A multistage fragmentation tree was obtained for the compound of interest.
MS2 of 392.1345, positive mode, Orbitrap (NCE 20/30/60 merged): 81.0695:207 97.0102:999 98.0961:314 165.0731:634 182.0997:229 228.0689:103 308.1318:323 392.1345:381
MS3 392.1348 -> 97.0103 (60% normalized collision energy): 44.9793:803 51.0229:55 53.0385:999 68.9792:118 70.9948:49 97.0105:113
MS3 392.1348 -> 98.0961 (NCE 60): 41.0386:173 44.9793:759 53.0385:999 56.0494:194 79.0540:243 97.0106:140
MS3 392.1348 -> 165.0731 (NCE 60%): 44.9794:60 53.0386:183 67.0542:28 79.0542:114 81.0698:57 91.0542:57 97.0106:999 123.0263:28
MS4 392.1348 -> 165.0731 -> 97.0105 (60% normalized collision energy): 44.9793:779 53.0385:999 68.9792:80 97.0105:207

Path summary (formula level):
C20H26NO3S2+ -(C15H21NO3S)-> C5H5S+
C20H26NO3S2+ -(C14H14O3S2)-> C6H12N+
C20H26NO3S2+ -(C10H13NO3S)-> C10H13S+ -(C5H8)-> C5H5S+
1. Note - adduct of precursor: [M+H]+
2. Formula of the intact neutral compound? C20H25NO3S2
3. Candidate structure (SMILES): CS(=O)(=O)c1ccc(CCC(=O)NCC2(c3cccs3)CCCC2)cc1
